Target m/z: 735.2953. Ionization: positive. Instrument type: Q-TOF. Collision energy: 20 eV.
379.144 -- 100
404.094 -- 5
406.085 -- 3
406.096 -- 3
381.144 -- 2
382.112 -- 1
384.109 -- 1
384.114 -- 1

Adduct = [2M+Na]+
Formula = C20H21FN2O3
